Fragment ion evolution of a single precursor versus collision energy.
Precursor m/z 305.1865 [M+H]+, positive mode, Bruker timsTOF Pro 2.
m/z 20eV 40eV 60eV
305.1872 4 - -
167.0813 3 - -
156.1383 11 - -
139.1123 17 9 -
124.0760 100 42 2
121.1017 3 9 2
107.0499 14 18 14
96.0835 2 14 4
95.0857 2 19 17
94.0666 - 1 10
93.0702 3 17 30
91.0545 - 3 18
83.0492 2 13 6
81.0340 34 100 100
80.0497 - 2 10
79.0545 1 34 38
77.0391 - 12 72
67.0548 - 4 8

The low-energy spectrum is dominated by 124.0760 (C7H10NO+), the high-energy spectrum by 81.0340 (C5H5O+).
Fragment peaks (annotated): 156.1383 C9H18NO+; 139.1123 C9H15O+; 124.0760 C7H10NO+; 107.0499 C7H7O+; 95.0857 C7H11+; 93.0702 C7H9+; 91.0545 C7H7+; 83.0492 C5H7O+. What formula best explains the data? C17H24N2O3. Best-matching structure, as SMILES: O=C(NC1CC1c1ccco1)NC1CCOCC12CCCC2.
